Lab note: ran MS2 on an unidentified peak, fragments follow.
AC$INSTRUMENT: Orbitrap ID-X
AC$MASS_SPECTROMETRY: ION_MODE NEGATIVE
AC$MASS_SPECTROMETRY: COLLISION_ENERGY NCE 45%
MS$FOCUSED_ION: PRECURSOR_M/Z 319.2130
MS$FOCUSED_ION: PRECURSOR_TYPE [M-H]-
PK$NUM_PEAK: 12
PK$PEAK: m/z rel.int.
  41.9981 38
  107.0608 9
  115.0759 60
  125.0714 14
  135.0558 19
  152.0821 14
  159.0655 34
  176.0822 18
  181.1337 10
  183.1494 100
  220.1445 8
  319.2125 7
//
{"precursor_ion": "C17H27N4O2-", "formula": "C17H28N4O2", "rdbe": "6", "smiles": "C(C)(C)CNC(=O)C1CCN(C(=O)Cc2c(C)n[nH]c2C)CC1"}
